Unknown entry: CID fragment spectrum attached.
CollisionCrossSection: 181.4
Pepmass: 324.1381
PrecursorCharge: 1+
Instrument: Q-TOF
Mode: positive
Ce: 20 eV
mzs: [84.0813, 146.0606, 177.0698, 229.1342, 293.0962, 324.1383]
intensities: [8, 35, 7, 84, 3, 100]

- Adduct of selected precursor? [M+H]+
- What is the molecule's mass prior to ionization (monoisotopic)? 323.1304
- Calculated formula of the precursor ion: C15H22N3O3S+
- Propose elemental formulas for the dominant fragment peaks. 293.0962 C14H17N2O3S+, 229.1342 C14H17N2O+, 146.0606 C9H8NO+, 84.0813 C5H10N+
- Which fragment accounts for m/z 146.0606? C9H8NO+
- Parent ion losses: CH5N (methylamine) to 293.0962
- Key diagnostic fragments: 84.0813 = tetrahydropyridinium (piperidine type)
- Which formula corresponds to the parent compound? C15H21N3O3S
- Note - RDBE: 7
- Substructure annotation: methoxy, tertiary amine, nitrile, sulfonamide, benzene ring, piperidine
- Any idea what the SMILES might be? CNS(=O)(=O)C1CCCN(Cc2ccc(C#N)c(OC)c2)C1
